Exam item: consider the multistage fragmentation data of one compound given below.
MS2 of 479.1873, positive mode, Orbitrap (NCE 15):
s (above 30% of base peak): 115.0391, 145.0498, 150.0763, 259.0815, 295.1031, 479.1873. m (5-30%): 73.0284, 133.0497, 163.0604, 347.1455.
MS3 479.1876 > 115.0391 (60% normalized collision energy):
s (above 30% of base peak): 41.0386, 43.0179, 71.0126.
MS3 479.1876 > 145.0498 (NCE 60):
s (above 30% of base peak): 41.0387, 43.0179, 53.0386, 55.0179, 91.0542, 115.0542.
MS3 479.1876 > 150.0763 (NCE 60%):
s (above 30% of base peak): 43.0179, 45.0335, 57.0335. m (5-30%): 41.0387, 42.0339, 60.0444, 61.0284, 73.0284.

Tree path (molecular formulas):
C19H31N2O12+ -(C14H24N2O9)-> C5H7O3+
C19H31N2O12+ -(C13H22N2O8)-> C6H9O4+
ADDUCT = [M+NH4]+
FORMULA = C19H27NO12
NAME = Thalictricoside
SMILES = O=[N+]([O-])CCc1ccc(OC2OC(COC3OCC(O)C(O)C3O)C(O)C(O)C2O)cc1
REPORTED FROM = Sagittaria trifolia
